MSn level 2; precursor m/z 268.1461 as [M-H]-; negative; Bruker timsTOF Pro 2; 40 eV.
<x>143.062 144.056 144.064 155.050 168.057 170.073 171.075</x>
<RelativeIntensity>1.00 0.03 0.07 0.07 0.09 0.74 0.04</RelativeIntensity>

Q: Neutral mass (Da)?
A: 269.1528
Q: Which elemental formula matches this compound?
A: C16H19N3O
Q: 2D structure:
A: c1ccc2c(NC3CC4(CCOCC4)C3)ncnc2c1
